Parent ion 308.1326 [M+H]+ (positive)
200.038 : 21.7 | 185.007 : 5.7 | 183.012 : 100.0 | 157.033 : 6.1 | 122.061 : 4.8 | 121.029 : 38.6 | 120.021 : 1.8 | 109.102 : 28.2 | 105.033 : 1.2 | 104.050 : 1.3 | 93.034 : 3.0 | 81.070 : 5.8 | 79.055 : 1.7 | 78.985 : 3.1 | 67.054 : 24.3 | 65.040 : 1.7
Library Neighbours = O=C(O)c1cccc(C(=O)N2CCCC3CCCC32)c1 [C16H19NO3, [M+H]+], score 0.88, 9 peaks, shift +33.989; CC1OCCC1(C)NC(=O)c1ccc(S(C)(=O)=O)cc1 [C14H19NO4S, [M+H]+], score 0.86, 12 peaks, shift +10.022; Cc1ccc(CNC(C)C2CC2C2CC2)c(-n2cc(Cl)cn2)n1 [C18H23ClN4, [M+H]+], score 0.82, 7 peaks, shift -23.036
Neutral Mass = 307.1242
Formula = C16H21NO3S
Name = N-[2-(cyclohex-1-en-1-yl)ethyl]-4-methanesulfonylbenzamide
Smiles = CS(=O)(=O)c1ccc(C(=O)NCCC2=CCCCC2)cc1
Instrument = Bruker timsTOF Pro 2
Collision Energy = 40 eV
Ccs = 178.5
